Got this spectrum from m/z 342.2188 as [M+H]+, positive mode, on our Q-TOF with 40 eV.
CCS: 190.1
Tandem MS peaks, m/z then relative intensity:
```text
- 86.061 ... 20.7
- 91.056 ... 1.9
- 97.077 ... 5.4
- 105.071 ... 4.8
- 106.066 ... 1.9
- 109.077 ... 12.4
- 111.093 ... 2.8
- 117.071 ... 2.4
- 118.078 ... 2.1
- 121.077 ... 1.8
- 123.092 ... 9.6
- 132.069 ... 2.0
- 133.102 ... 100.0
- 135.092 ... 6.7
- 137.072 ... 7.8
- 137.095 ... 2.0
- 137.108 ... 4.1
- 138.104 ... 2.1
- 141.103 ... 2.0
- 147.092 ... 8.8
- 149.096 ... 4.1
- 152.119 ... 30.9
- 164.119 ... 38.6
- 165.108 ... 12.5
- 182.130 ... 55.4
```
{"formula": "C20H27N3O2", "smiles": "Cc1nn(C)cc1C1OCCC1NC(=O)Cc1cccc(C(C)C)c1", "name": "rac-N-[(2R,3S)-2-(1,3-dimethyl-1H-pyrazol-4-yl)oxolan-3-yl]-2-[3-(propan-2-yl)phenyl]acetamide"}
